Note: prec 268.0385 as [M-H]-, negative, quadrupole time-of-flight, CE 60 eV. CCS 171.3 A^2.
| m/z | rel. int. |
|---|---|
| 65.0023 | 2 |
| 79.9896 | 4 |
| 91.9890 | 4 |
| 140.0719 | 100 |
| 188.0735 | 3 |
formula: C12H12ClNO4
fragments: 188.0735 C11H10NO2-, 140.0719 C7H10NO2-
smiles: O=C(O)C1CC2CCC1N2C(=O)c1ccc(Cl)o1
